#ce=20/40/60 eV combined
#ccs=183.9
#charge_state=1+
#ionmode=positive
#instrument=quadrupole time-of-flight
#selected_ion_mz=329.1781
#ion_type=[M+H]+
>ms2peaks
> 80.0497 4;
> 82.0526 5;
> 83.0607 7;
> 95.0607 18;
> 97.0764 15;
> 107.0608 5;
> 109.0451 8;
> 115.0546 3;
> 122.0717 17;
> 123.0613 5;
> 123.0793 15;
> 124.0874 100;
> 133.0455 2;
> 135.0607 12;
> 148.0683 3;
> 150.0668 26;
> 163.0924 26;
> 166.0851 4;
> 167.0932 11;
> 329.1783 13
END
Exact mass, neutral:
328.1699
Best-matching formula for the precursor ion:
C18H22FN4O+
List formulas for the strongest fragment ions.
167.0932 C7H11N4O+; 163.0924 C11H12F+; 150.0668 C7H8N3O+; 135.0607 C9H8F+; 124.0874 C6H10N3+; 122.0717 C6H8N3+; 97.0764 C5H9N2+; 95.0607 C5H7N2+
Fragment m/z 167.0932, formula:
C7H11N4O+
Anyone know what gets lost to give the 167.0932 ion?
C11H11F
Which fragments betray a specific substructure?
109.0451 = fluorobenzyl
Candidate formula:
C18H21FN4O
Note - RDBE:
10
Groups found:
urea, benzene ring, pyrimidine, aryl fluoride
Structure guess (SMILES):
Cc1nccc(CNC(=O)NC2c3cccc(F)c3CCC2C)n1
Compound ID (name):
3-(5-fluoro-2-methyl-1,2,3,4-tetrahydronaphthalen-1-yl)-1-[(2-methylpyrimidin-4-yl)methyl]urea
